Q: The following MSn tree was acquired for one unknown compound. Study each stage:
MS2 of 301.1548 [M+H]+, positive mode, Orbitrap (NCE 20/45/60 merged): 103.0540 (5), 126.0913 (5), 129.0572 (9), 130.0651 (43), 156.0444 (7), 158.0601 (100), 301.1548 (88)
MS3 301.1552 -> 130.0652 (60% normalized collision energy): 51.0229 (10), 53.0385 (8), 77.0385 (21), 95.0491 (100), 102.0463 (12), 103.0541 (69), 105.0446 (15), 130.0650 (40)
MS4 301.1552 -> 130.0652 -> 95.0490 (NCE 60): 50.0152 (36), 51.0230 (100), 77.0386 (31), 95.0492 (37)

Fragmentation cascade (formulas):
C17H21N2O3+ -(C8H13NO3)-> C9H8N+
Formula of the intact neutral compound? C17H20N2O3
Top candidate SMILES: COCC1(O)CCN(C(=O)c2cccc3cnccc23)CC1
